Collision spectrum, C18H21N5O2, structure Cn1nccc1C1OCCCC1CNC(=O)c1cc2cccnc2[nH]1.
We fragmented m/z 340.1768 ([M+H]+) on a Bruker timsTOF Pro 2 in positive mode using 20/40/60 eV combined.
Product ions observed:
DOMINANT, >30%: 145.0405 / 167.1189 / 179.1188 / 340.1777 | INTERMEDIATE, 5-30%: 95.0618 / 117.0459 / 174.0668 | MINOR, <5%: 90.0347 / 121.0769 / 122.0843 / 133.0779 / 135.0924
CCS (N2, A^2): 179.7
